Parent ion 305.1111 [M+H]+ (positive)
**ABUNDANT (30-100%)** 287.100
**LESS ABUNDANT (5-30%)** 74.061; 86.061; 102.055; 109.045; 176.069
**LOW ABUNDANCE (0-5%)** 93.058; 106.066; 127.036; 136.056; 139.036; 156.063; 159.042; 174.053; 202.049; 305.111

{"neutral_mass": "304.1035", "formula": "C13H15F3N2O3", "neutral_losses": "H2O (water) to 287.100", "groups": "amide; alcohol; benzene ring; trifluoromethyl", "smiles": "CN(CCO)C(=O)C(=O)Nc1cccc(CC(F)(F)F)c1", "instrument": "Bruker timsTOF Pro 2", "collision_energy": "20/40/60 eV combined", "ccs": "170.1"}
